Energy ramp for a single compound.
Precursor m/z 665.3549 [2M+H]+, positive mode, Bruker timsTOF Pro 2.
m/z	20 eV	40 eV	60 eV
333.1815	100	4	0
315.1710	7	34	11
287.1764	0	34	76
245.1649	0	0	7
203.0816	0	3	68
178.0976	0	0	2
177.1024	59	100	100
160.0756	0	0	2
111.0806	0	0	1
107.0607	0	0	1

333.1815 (C18H25N2O4+) dominates at low energy and 177.1024 (C10H13N2O+) at high energy.
Question: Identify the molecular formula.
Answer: C18H24N2O4
Question: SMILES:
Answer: OC(=O)C(CC)(CC)CC(=O)Nc1cccc(N2CCCC2=O)c1
